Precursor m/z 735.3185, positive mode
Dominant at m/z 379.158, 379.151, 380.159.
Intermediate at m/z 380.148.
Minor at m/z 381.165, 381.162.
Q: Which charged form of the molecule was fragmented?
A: [2M+Na]+
Q: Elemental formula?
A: C19H21FN4O2
Q: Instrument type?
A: Bruker timsTOF Pro 2
Q: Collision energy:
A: 40 eV
Q: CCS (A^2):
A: 271.8
